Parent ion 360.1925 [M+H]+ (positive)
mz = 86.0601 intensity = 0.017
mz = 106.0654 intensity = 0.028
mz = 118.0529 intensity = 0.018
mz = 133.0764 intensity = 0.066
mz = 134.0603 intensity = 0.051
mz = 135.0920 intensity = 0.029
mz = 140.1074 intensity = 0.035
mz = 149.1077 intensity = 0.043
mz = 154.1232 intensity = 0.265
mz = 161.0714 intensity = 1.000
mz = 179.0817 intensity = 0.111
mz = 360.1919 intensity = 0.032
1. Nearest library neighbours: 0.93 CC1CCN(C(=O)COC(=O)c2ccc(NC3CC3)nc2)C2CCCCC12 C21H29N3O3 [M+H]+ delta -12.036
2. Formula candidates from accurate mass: C20H21N7 (-1.7 ppm), C19H25N3O4 (+2.0 ppm), C18H30ClNO4 (-3.1 ppm), C13H27F2N3O6 (-4.4 ppm); 48 CHNOPSFCl formulas within 10 ppm
3. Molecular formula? C19H25N3O4
4. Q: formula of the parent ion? C19H26N3O4+
5. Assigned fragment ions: 179.0817 C9H11N2O2+, 161.0714 C9H9N2O+, 154.1232 C9H16NO+
6. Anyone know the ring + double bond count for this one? 9
7. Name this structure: 2-(octahydro-2H-1,4-benzoxazin-4-yl)-2-oxoethyl 6-(cyclopropylamino)pyridine-3-carboxylate
8. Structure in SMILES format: O=C(OCC(=O)N1CCOC2CCCCC21)c1ccc(NC2CC2)nc1
9. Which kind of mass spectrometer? Bruker timsTOF Pro 2
10. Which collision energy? 40 eV
11. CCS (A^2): 197.7
